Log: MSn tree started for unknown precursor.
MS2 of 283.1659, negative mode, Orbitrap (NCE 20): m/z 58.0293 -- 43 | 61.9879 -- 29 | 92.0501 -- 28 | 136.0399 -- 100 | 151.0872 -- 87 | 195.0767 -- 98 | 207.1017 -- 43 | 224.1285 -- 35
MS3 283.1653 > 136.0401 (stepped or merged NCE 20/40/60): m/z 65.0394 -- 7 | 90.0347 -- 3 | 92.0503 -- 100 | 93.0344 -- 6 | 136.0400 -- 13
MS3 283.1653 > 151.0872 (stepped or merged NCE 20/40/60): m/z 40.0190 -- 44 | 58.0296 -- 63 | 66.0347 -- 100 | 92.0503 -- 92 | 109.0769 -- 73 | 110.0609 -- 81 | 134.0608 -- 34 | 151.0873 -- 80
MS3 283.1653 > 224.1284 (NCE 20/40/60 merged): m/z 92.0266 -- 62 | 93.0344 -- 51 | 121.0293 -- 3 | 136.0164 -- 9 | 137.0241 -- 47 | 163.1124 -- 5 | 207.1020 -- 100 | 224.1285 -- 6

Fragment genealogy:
C14H23N2O4- -(C7H17NO2)-> C7H6NO2-
C14H23N2O4- -(C6H12O3)-> C8H11N2O-
C14H23N2O4- -(C2H5NO)-> C12H18NO3-
Adduct: [M-H]-
Formula: C14H24N2O4
Class: Organic acids and derivatives > Carboxylic acids and derivatives > Amino acids, peptides, and analogues
Name: Oseltamivir acid
Smiles: CCC(CC)OC1C=C(C(=O)O)CC(N)C1NC(C)=O
